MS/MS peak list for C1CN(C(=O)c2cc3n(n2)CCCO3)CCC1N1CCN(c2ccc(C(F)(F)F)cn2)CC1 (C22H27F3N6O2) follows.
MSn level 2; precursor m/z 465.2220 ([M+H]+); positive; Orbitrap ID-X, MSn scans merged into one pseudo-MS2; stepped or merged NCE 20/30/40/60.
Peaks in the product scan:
465.222 = 67
425.209 = 36
382.148 = 15
362.142 = 4
272.137 = 2
234.124 = 27
189.063 = 6
180.077 = 8
169.061 = 79
151.050 = 100
95.024 = 14
93.045 = 9
84.081 = 4
68.013 = 40
67.029 = 18
53.002 = 2
41.039 = 3
40.018 = 3
